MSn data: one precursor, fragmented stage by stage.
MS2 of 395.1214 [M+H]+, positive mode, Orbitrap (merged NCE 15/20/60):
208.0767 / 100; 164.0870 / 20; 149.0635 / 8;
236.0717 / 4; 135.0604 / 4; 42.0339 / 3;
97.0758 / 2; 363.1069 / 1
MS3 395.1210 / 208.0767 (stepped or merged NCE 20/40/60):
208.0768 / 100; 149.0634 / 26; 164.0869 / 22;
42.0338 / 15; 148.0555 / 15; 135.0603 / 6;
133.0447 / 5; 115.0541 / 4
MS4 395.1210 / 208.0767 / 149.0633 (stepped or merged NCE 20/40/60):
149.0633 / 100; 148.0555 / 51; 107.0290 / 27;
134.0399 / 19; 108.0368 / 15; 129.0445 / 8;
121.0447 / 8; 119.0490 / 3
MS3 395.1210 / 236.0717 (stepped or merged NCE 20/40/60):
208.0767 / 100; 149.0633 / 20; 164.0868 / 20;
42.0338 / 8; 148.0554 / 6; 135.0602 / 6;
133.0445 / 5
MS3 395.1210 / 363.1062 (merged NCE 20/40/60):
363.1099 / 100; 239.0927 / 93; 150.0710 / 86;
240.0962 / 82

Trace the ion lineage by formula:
C19H18F3N2O4+, minus C8H7F2NO2 gives C11H11FNO2+, minus C2H3O2 gives C9H8FN+
C19H18F3N2O4+, minus C7H7F2NO gives C12H11FNO3+
C19H18F3N2O4+, minus H2NO gives C19H16F3NO3+
- Formula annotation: C19H17F3N2O4
- Connectivity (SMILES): COC(=O)N1CCc2ccc(F)cc2C1C(=O)Nc1cccc(OC(F)F)c1
